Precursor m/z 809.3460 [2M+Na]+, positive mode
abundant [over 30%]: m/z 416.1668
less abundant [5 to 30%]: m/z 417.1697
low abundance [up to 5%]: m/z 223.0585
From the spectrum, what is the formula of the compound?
C19H22F3N5O
What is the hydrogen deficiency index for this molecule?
10
Instrument:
Bruker timsTOF Pro 2
CE:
stepped 20/40/60 eV
Collision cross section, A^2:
275.2
